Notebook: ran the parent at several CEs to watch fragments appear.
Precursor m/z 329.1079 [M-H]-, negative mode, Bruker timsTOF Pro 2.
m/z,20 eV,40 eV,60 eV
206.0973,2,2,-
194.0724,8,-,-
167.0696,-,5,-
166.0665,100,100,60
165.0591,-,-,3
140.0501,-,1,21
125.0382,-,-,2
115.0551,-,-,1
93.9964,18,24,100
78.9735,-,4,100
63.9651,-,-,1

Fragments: 93.9964 CH4NO2S-; 78.9735 HNO2S-
Formula: C16H18N4O2S
Smiles: CC(C)(NS(C)(=O)=O)c1cn(-c2cccc3ccccc23)nn1
Name: N-{2-[1-(naphthalen-1-yl)-1H-1,2,3-triazol-4-yl]propan-2-yl}methanesulfonamide
